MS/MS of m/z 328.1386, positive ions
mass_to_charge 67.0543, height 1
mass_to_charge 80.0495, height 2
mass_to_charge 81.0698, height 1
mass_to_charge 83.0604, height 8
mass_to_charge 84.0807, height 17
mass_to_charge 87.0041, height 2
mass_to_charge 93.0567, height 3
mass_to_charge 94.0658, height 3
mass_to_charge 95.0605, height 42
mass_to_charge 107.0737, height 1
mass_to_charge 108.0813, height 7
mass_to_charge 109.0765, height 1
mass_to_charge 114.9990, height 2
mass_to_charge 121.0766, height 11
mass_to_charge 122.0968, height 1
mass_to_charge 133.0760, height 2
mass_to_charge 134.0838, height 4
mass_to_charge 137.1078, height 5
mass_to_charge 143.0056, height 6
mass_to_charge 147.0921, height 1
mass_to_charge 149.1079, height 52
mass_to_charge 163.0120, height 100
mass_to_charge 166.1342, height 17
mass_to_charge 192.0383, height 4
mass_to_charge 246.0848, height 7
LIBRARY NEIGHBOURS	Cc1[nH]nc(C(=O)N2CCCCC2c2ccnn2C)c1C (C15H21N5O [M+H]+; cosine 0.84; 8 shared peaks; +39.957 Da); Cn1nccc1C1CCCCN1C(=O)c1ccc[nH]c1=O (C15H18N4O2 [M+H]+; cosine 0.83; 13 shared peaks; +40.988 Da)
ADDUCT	[M+H]+
FORMULA	C14H16F3N5O
DIAGNOSTIC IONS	84.0807 = tetrahydropyridinium (piperidine type)
SMILES	Cn1cc(C2CCCCN2C(=O)c2cc(C(F)(F)F)n[nH]2)cn1
INSTRUMENT	Bruker timsTOF Pro 2
COLLISION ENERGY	40 eV
CCS	178.6
